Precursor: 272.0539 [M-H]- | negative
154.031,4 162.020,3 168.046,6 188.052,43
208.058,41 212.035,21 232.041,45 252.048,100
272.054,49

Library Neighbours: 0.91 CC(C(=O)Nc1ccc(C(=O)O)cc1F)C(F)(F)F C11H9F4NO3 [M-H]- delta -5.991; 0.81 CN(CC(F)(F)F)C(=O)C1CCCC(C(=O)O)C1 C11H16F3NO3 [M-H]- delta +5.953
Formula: C12H10F3NO3
Precursor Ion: C12H9F3NO3-
Fragments: 252.048 C12H8F2NO3-; 232.041 C12H7FNO3-; 188.052 C11H7FNO-
Smiles: O=C(O)c1ccc(NC(=O)C2CC(F)(F)C2)c(F)c1
Name: 4-(3,3-difluorocyclobutaneamido)-3-fluorobenzoic acid
Instrument: Bruker timsTOF Pro 2
Collision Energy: 20 eV
Ccs: 155.7
